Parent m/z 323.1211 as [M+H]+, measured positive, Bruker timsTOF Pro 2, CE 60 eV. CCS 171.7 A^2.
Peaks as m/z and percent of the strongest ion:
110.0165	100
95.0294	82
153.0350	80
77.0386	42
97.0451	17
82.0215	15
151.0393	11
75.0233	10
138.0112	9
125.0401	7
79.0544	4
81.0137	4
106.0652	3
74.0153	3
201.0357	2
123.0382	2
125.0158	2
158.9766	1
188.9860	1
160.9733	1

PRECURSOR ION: C16H17F2N2O3+
FORMULA: C16H16F2N2O3
GROUPS: amide; methoxy; benzene ring; pyridine
SMILES: COc1ccc(C(=O)NCc2cccc(C)n2)c(OC(F)F)c1
